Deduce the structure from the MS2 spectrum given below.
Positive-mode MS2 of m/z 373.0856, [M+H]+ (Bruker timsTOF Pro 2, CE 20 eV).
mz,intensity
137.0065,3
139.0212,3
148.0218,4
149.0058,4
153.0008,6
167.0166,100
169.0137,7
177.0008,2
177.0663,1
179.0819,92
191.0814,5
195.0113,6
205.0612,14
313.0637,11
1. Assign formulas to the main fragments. 313.0637 C16H13N2O3S+; 205.0612 C10H9N2O3+; 179.0819 C9H11N2O2+; 167.0166 C8H7O2S+; 153.0008 C7H5O2S+
2. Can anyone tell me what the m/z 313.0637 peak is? C16H13N2O3S+
3. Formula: C18H16N2O5S
4. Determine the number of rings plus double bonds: 12
5. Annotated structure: COc1ccc(-c2noc(CSc3ccccc3C(=O)O)n2)cc1OC
